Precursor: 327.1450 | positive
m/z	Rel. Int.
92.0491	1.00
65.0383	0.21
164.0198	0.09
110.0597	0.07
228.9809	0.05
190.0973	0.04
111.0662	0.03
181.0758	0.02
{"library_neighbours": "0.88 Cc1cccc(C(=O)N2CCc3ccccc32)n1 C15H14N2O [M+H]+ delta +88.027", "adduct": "[M+H]+", "formula": "C17H18N4O3", "groups": "lactam, carbamate, pyridine", "smiles": "O=C(NCc1ccnc(N2CCCC2=O)c1)OCc1cccnc1", "instrument": "Orbitrap ID-X", "collision_energy": "60% (normalized)"}
